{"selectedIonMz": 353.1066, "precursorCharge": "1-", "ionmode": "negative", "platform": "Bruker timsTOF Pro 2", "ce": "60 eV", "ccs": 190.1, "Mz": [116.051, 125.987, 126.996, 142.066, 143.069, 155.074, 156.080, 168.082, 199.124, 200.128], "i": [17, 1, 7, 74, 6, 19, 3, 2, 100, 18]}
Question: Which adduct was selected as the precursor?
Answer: [M-H]-
Question: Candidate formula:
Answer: C20H19ClN2O2
Question: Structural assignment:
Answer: O=C(c1cc(Cl)ccc1O)N1CCC(c2c[nH]c3ccccc23)CC1
